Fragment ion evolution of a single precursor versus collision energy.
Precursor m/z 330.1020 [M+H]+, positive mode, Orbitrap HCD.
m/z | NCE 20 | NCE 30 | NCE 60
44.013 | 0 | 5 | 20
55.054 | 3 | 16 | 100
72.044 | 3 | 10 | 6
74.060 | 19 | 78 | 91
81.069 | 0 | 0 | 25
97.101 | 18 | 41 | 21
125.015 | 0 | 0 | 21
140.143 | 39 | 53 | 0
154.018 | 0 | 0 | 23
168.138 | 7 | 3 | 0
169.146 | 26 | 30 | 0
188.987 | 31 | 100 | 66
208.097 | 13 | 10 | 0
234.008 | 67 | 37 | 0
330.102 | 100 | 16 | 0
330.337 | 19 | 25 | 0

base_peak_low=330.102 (C16H22Cl2NO2+); base_peak_high=55.054 (C4H7+)
Elemental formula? C16H21Cl2NO2. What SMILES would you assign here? c1(Cl)ccc(OC(C)C(=O)NC2CCCCC2C)c(Cl)c1.
